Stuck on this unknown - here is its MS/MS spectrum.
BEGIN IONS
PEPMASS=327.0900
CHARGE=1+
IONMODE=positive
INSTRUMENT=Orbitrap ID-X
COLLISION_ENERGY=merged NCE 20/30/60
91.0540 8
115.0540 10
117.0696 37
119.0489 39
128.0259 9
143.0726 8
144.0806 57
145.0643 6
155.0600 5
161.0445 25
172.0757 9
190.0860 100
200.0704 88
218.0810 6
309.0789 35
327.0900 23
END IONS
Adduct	[M+H]+
Formula	C18H15ClN2O2
Groups	amide, benzene ring, aryl chloride
Smiles	Cc1ccc(-c2cc(CC(=O)Nc3ccc(Cl)cc3)no2)cc1
